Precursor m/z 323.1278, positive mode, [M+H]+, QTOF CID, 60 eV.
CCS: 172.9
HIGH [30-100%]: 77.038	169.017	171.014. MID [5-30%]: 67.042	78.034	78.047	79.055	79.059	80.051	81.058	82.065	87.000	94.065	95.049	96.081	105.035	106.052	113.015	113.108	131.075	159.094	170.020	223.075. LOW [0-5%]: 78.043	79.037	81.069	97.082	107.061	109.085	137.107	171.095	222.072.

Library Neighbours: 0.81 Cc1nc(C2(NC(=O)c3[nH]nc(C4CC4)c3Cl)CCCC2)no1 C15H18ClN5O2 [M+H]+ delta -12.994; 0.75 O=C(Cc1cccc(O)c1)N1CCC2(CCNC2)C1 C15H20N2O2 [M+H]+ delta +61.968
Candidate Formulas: C8H18F4N6OS (+2.0 ppm), C15H19ClN4O2 (+2.7 ppm), C8H16ClFN10O (+7.5 ppm); 59 CHNOPSFCl formulas within 10 ppm
Formula: C15H19ClN4O2
Precursor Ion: C15H20ClN4O2+
Fragments: 169.017 C7H6ClN2O+, 105.035 C7H5O+, 96.081 C6H10N+, 94.065 C6H8N+, 82.065 C5H8N+, 79.055 C6H7+, 78.047 C6H6+, 77.038 C6H5+
Smiles: CN1CC2CCC(CC1=O)N2C(=O)c1[nH]nc(C2CC2)c1Cl
